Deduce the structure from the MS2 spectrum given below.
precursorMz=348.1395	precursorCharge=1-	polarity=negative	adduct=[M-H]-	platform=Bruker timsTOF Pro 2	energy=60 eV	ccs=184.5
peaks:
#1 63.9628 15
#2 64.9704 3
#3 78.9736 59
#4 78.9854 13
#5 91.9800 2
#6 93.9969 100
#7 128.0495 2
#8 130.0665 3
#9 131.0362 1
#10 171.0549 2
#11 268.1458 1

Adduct [M-H]- -> M = 348.1395 + 1.0073 = 349.1468 Da
Mass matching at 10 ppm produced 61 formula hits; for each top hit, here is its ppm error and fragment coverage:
C14H24FN3O4S -1.1 ppm, 99%
C17H23N3O3S +2.2 ppm, 100%
C15H28NO4PS -2.5 ppm, 99%
C11H24N7O2PS +5.1 ppm, 100%
Equal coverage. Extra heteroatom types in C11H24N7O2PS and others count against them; C17H23N3O3S stands (+2.2 ppm, RDBE 8).
Annotated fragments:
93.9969 CH4NO2S-, loss of C16H18N2O
78.9854 CH3O2S-, loss of C16H19N3O
78.9736 HNO2S-, loss of C17H21N2O
64.9704 HO2S-, loss of C17H21N3O
63.9628 O2S-, loss of C17H22N3O
Possible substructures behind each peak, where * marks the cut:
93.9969 *NS(C)(=O)=O
78.9854 *S(C)(=O)=O
78.9736 *NS(*)(=O)=O
Conclusion: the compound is Cn1cc(C(=O)N2CCCCC2CNS(C)(=O)=O)c2ccccc21, formula C17H23N3O3S.
